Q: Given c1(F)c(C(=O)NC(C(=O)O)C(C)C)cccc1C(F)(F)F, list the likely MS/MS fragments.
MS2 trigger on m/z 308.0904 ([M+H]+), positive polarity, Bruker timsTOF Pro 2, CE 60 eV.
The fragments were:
intense [over 30%]: 163.017 191.012
moderate [5 to 30%]: 143.011
faint [up to 5%]: 113.020
